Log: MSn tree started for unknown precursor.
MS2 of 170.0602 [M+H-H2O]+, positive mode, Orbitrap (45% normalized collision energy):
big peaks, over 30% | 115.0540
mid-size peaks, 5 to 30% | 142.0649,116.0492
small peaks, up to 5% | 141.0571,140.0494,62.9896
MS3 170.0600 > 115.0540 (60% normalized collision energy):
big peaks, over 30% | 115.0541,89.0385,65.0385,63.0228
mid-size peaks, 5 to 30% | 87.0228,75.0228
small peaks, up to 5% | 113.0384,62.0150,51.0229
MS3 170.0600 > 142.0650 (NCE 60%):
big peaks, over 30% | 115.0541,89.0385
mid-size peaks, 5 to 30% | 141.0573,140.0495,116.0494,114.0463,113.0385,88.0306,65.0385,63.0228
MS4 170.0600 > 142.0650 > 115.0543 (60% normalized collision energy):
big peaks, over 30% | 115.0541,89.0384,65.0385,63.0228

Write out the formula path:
C11H8NO+ -(C2HNO)-> C9H7+
C11H8NO+ -(CO)-> C10H8N+ -(CHN)-> C9H7+
So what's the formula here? C11H9NO2
Best-matching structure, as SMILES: Cc1ccc2cccc(C(=O)O)c2n1
